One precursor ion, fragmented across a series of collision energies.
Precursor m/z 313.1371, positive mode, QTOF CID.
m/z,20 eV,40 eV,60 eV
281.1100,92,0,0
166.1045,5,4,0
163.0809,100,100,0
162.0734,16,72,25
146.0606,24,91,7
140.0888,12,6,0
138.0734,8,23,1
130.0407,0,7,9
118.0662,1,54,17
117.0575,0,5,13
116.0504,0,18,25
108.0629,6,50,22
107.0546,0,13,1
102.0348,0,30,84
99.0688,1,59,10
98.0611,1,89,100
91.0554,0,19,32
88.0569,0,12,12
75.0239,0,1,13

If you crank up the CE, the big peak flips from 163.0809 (C7H11F2NO+) to 98.0611 (C5H8NO+).
1. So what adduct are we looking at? [M+H]+
2. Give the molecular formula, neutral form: C15H18F2N2O3
3. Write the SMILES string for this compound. COCCN(CC(F)F)C(=O)C(C)Oc1cccc(C#N)c1
